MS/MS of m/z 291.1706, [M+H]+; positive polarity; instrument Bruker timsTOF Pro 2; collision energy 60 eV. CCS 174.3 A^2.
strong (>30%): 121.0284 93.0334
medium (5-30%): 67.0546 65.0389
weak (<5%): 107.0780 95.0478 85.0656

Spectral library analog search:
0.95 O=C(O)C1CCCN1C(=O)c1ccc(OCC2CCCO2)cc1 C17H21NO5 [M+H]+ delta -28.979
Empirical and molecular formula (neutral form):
C16H22N2O3
Annotate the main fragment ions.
121.0284 C7H5O2+; 93.0334 C6H5O+; 65.0389 C5H5+
Rings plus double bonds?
7
Resolved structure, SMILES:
NC1CCN(C(=O)c2ccc(OCC3CCCO3)cc2)C1
